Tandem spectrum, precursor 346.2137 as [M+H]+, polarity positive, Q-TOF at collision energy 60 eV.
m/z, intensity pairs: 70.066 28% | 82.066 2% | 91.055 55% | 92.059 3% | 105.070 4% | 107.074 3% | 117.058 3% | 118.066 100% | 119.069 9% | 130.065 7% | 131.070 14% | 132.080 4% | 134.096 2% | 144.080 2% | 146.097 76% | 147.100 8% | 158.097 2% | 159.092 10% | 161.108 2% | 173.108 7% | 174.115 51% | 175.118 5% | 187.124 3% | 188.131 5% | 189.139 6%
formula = C19H27N3O3
smiles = Cc1cccc(N2CCN(CCC(=O)N3CCCC3C(=O)O)CC2)c1
